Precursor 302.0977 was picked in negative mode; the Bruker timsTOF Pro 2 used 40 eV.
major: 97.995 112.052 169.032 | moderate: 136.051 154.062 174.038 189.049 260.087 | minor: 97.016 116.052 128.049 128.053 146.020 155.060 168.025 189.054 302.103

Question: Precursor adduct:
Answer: [M-H]-
Question: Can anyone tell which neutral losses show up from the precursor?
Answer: C2H2O (ketene) to 260.087
Question: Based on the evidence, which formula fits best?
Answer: C15H17N3O2S
Question: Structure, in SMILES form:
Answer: CC(=O)N(C)CC(=O)Nc1nc(Cc2ccccc2)cs1
